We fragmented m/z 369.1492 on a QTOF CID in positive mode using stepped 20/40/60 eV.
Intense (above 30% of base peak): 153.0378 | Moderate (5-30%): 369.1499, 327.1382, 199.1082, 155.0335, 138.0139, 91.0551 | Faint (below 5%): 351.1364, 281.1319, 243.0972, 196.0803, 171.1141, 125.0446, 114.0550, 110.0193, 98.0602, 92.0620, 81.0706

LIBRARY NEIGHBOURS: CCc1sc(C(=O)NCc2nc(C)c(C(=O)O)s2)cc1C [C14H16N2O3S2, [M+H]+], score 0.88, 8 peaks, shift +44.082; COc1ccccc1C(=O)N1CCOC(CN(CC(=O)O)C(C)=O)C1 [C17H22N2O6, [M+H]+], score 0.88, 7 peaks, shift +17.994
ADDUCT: [M+H]+
NEUTRAL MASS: 368.1406
FORMULA: C17H24N2O5S
PRECURSOR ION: C17H25N2O5S+
FRAGMENTS: 327.1382 C15H23N2O4S+, 199.1082 C9H15N2O3+, 155.0335 C7H7O4+, 153.0378 C8H9OS+, 138.0139 C7H6OS+
RDBE: 7
GROUPS: carboxylic acid, amide, morpholine, thiophene
SMILES: CCc1sc(C(=O)N2CCOC(CN(CC(=O)O)C(C)=O)C2)cc1C
